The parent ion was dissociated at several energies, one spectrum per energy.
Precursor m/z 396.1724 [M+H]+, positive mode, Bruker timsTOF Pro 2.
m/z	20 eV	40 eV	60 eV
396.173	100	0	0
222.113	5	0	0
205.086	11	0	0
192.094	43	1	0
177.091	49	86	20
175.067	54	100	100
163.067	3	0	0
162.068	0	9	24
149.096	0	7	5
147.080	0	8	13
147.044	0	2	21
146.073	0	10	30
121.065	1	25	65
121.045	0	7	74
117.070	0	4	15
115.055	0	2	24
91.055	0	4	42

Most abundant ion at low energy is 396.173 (C22H23FN3O3+); at high energy it is 175.067 (C10H8FN2+).
fragments: 205.086 C12H13O3+; 192.094 C10H11FN3+; 177.091 C11H13O2+; 175.067 C10H8FN2+; 147.080 C10H11O+; 147.044 C9H7O2+; 121.065 C8H9O+; 117.070 C9H9+
formula: C22H22FN3O3
smiles: COc1ccc(OC)c(C2CC2C(=O)NCc2nc(-c3ccc(F)cc3)c[nH]2)c1
